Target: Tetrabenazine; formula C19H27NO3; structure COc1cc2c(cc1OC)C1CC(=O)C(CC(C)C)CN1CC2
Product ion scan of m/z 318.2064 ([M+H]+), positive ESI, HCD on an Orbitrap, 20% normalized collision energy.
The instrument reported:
> 30 %: [318.2060]
5–30 %: [220.1330, 276.1955]
≤ 5 %: [165.0908, 206.1174]
